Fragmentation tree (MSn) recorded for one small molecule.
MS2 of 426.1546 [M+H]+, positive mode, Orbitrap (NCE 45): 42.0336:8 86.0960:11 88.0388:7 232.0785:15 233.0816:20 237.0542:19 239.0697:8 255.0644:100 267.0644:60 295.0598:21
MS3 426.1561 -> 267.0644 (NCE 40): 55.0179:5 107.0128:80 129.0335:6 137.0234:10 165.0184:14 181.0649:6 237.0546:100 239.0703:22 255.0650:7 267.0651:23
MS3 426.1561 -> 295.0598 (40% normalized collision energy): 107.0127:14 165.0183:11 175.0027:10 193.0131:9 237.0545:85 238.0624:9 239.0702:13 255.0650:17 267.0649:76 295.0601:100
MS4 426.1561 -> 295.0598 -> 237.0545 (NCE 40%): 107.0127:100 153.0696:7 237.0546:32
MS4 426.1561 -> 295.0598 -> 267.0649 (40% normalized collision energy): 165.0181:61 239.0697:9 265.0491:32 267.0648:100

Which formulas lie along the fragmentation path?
C23H24NO7+ -(C7H13NO3)-> C16H11O4+
C23H24NO7+ -(C6H13NO2)-> C17H11O5+ -(C2H2O2)-> C15H9O3+
C23H24NO7+ -(C6H13NO2)-> C17H11O5+ -(CO)-> C16H11O4+
{"formula": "C23H23NO7", "class": "Phenylpropanoids and polyketides > Flavonoids > Flavones", "smiles": "CC(C)CC(NC(=O)COc1cc(O)c2c(=O)cc(-c3ccccc3)oc2c1)C(=O)O"}
